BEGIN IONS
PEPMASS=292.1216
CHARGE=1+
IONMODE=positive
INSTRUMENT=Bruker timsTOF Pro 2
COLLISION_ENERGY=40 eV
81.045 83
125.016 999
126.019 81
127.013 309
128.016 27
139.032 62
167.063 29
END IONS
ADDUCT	[M+H]+
NEUTRAL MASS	291.1138
FORMULA	C15H18ClN3O
FRAGMENTS	125.016 C7H6Cl+; 81.045 C4H5N2+
DIAGNOSTIC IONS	125.016 = chlorobenzyl
SMILES	CC(C)(Cc1cccc(Cl)c1)C(=O)NCc1cc[nH]n1
